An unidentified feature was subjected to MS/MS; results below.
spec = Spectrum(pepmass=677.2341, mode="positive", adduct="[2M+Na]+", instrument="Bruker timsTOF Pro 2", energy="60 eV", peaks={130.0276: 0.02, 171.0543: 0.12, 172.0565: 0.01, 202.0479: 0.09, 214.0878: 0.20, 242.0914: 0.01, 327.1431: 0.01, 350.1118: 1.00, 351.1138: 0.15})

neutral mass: 327.1219
precursor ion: C34H34N6NaO8+
formula: C17H17N3O4
name: N-{1-[3-(3-methoxyphenyl)-1,2,4-oxadiazol-5-yl]ethyl}-2-methylfuran-3-carboxamide
smiles: COc1cccc(-c2noc(C(C)NC(=O)c3ccoc3C)n2)c1
